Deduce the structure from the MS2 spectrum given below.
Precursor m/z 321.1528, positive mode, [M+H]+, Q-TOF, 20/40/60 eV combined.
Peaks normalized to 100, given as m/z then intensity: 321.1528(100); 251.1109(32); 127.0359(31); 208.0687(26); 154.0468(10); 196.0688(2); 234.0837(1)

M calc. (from [M+H]+): 321.1528 - 1.0073 = 320.1455 Da
Accurate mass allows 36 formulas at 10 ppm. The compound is C16H18F2N4O (+2.0 ppm, 9 rings plus double bonds).
The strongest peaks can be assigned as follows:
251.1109 C12H13F2N4+, loss of C4H6O
208.0687 C10H8F2N3+, loss of C6H11NO
127.0359 C7H5F2+, loss of C9H14N4O
Spectrum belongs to 1-{3-[(2,6-difluorophenyl)methyl]-5H,6H,7H,8H-[1,2,4]triazolo[4,3-a]pyrazin-7-yl}-2-methylpropan-1-one (C16H18F2N4O); structure given as CC(C)C(=O)N1CCn2c(Cc3c(F)cccc3F)nnc2C1.
